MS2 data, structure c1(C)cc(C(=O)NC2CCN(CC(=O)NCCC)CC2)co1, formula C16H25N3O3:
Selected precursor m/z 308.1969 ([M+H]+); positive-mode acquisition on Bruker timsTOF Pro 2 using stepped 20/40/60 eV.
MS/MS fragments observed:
96.081 <12.2>
109.029 <70.1>
178.087 <34.0>
183.150 <11.8>
221.129 <46.3>
308.197 <100.0>
